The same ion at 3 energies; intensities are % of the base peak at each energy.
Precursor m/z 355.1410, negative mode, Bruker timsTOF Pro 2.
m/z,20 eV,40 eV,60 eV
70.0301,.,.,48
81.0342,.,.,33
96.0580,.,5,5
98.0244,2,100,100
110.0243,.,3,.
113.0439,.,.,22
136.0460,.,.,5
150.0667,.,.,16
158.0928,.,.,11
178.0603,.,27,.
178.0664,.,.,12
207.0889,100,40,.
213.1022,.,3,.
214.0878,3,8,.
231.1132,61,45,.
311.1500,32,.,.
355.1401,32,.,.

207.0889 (C9H11N4O2-) is most intense at low collision energy but is overtaken by 98.0244 (C4H4NO2-) at high collision energy.
Precursor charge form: [M-H]-. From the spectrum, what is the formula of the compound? C18H20N4O4. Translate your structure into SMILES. Cc1ccc(CN2CC(C(=O)Nc3ccn(CC(=O)O)n3)CC2=O)cc1. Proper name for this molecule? 2-(3-{1-[(4-methylphenyl)methyl]-5-oxopyrrolidine-3-amido}-1H-pyrazol-1-yl)acetic acid.
